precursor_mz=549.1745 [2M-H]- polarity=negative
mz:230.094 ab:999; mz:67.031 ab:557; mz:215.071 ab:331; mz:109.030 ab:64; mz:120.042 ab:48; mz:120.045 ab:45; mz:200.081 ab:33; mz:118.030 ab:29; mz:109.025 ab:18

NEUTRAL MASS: 275.0906
FORMULA: C13H13N3O4
SMILES: O(C)c1ccc(CNC(=O)c2cn[nH]c2)cc1C(=O)O
INSTRUMENT: Bruker timsTOF Pro 2
COLLISION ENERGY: 60 eV
CCS: 217.2
